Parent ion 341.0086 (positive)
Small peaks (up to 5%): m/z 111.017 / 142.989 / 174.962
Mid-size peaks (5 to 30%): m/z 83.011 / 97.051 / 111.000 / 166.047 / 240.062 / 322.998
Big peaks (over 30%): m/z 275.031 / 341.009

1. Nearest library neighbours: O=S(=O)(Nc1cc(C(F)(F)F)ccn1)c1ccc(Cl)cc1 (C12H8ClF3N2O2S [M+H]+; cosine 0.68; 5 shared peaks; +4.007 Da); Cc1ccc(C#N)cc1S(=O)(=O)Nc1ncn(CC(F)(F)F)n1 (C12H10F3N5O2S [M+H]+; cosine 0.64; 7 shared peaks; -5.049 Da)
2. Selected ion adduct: [M+H]+
3. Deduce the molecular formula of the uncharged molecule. C10H8ClF3N4O2S
4. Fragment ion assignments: 322.998 C10H7ClF3N4OS+, 174.962 C6H4ClO2S+, 97.051 C3H5N4+, 83.011 C2H2F3+
5. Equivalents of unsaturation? 7
6. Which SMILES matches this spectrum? O=S(=O)(Nc1ncn(CC(F)(F)F)n1)c1ccc(Cl)cc1
7. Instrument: Bruker timsTOF Pro 2
8. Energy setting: stepped 20/40/60 eV
9. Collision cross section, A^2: 169.7
